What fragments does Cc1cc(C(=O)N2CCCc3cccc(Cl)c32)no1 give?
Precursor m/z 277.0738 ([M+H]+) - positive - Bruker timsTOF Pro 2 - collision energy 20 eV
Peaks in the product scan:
m/z | rel. int. | Annotation
110.024 | 42 | C5H4NO2+
166.042 | 4 | C9H9ClN+
167.050 | 7 | 
194.037 | 100 | C10H9ClNO+
213.102 | 2 | C13H13N2O+
214.110 | 2 | C13H14N2O+
227.082 | 3 | C13H11N2O2+
242.105 | 8 | C14H14N2O2+
277.074 | 34 | C14H14ClN2O2+
Ion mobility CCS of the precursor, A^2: 155.2
